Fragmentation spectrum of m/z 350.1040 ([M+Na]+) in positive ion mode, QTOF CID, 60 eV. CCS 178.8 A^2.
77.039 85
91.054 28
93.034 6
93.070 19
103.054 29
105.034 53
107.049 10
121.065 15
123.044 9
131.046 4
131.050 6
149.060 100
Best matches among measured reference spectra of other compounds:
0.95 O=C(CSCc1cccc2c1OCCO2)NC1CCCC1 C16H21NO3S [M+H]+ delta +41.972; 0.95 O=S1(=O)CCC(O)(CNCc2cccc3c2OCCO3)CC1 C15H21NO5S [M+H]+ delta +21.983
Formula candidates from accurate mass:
C10H20Cl2FN7 (+2.0 ppm), C16H23ClNO2P (-2.2 ppm), C15H21NO5S (+2.2 ppm), C13H18FN5O2S (-5.3 ppm), C14H24Cl2FNO2 (-6.2 ppm); 48 CHNOPSFCl formulas within 10 ppm
What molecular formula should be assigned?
C15H21NO5S
Fragment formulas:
149.060 C9H9O2+, 121.065 C8H9O+, 107.049 C7H7O+, 105.034 C7H5O+, 103.054 C8H7+, 93.070 C7H9+, 91.054 C7H7+, 77.039 C6H5+
Indicative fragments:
91.054 = benzyl/tropylium, 77.039 = phenyl
Q: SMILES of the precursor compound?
CCN(CC)C(=O)CS(=O)(=O)Cc1cccc2c1OCCO2
Name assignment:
2-[(2,3-dihydro-1,4-benzodioxin-5-yl)methanesulfonyl]-N,N-diethylacetamide
